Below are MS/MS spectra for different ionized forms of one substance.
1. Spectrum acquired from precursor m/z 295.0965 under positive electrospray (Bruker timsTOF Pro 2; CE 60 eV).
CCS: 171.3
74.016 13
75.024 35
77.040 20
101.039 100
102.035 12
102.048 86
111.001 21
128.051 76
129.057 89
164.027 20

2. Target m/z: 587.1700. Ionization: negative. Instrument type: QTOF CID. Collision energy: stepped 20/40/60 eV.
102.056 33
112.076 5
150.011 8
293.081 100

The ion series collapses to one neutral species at 294.0892 from 295.0965 as [M+H]+; 294.0886 from 587.1700 as [2M-H]-.
Question: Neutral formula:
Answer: C13H15ClN4O2
Question: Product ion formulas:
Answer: from the [M+H]+ precursor, 111.001 C6H4Cl+, 77.040 C6H5+, 75.024 C6H3+, 74.016 C6H2+
Question: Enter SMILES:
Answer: CC(C(=O)O)N(C)Cc1cn(-c2ccc(Cl)cc2)nn1
